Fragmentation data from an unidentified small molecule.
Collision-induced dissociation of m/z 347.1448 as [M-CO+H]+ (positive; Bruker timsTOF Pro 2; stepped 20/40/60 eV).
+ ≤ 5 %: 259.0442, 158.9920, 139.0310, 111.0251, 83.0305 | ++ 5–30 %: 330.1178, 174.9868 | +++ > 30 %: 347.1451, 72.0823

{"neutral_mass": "374.1334", "precursor_ion": "C15H27N2O3S2+", "formula": "C16H26N2O4S2", "groups": "sulfone, urea, thiophene", "smiles": "CCCOC1CCCN(C(=O)NCc2ccc(S(C)(=O)=O)s2)CC1"}
